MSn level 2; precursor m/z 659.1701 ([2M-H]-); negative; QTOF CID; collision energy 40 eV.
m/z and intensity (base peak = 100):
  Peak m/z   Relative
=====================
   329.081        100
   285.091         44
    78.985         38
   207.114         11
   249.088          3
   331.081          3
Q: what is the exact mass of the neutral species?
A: 330.0886
Q: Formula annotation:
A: C13H18N2O6S
Q: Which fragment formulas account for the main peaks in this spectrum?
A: 329.081 C13H17N2O6S-, 285.091 C12H17N2O4S-, 78.985 CH3O2S-
Q: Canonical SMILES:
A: CS(=O)(=O)N1CCCCC1C(=O)NCc1ccc(C(=O)O)o1
